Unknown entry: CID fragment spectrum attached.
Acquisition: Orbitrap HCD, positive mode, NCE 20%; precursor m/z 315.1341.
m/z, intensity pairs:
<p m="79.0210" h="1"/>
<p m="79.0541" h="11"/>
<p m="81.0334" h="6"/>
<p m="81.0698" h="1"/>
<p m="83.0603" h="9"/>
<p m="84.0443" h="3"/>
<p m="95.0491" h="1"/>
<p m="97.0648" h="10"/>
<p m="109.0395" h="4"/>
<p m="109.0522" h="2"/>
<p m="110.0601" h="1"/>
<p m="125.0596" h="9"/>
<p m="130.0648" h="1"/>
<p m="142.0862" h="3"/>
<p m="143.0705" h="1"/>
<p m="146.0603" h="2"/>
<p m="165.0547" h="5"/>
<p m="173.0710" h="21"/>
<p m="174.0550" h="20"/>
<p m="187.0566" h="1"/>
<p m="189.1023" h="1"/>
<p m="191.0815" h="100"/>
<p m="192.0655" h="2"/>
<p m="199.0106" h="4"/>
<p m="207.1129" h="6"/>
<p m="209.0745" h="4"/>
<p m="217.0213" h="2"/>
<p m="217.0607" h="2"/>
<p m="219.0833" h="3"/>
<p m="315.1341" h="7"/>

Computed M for [M+H]+: 315.1341 - 1.0073 = 314.1268
5 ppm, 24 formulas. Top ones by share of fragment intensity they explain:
C8H20FN6O4P +0.2 ppm, 93%
C17H18N2O4 +0.5 ppm, 93%
C10H18N8O2S -1.7 ppm, 89%
C11H19N6O3P +3.8 ppm, 93%
Parsimony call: C17H18N2O4 (+0.5 ppm, RDBE 10) beats C11H19N6O3P, which covers the fragments equally but needs more heteroatom kinds.
Key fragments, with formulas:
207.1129 C11H15N2O2+, loss of C6H4O2
191.0815 C10H11N2O2+, loss of C7H8O2
174.0550 C10H8NO2+, loss of C7H11NO2
173.0710 C10H9N2O+, loss of C7H10O3
125.0596 C7H9O2+, loss of C10H10N2O2
97.0648 C6H9O+, loss of C11H10N2O3
83.0603 C4H7N2+, loss of C13H12O4
81.0334 C5H5O+, loss of C12H14N2O3
79.0541 C6H7+, loss of C11H12N2O4
Each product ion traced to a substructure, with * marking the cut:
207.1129 *CC(*)Cc1noc(C2CC3CCC2O3)n1
191.0815 *C(*)Cc1noc(C2CC3CCC2O3)n1
125.0596 *COc1ccccc1O*
97.0648 *C1CC2CCC1O2
Hence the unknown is c1ccc2c(c1)OCC(Cc1noc(C3CC4CCC3O4)n1)O2, corresponding to C17H18N2O4.
